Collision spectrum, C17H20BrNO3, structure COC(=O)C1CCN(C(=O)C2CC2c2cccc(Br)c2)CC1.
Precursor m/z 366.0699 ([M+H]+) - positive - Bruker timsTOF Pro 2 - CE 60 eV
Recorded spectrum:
82.0653	4	C5H8N+
84.0808	13	C5H10N+
94.0657	3	C6H8N+
112.0762	15	C6H10NO+
115.0547	64	C9H7+
116.0626	96	C9H8+
144.0575	100	C10H8O+
CCS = 180.2
